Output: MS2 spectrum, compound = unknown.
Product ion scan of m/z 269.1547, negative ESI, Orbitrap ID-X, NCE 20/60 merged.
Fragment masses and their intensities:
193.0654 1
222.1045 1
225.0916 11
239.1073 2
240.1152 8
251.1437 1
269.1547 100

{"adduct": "[M-H]-", "formula": "C18H22O2", "smiles": "CCCc1ccc(O)c(-c2cc(CCC)ccc2O)c1", "name": "Tetrahydromagnolol"}
